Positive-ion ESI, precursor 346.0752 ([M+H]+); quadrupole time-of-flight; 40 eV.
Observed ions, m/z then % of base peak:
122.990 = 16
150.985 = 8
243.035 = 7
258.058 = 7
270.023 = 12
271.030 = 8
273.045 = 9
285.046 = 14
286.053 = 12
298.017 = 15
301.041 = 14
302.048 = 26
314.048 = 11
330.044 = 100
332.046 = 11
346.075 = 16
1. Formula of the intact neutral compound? C17H15NO5S
2. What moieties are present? ester; methoxy; benzene ring; furan; thiazole
3. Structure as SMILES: COC(=O)c1coc(-c2csc(-c3ccc(OC)c(OC)c3)n2)c1
